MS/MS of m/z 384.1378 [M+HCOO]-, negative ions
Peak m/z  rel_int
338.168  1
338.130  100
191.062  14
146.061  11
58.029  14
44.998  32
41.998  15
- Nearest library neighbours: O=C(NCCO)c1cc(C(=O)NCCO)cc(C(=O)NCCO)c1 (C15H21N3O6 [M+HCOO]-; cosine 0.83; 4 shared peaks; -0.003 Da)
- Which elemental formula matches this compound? C19H18FN3O2
- Formula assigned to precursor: C20H19FN3O4-
- Fragmentation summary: 338.130 C19H17FN3O2-; 146.061 C9H8NO-; 58.029 C2H4NO-; 41.998 CNO-
- Neutral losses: CH2O2 (formic acid from the adduct) to 338.130
- Structural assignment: Cn1cc(C(=O)NC(CC(N)=O)c2ccccc2)c2cc(F)ccc21
- Instrument: Orbitrap ID-X
- CE: merged NCE 15/20/60
